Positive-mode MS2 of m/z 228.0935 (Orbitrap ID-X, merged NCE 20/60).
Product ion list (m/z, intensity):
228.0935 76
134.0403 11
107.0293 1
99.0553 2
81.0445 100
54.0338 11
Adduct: [M+H]+
Formula: C13H10FN3
Smiles: N#Cc1ccc(C2CCc3cncn32)c(F)c1
Name: osilodrostat
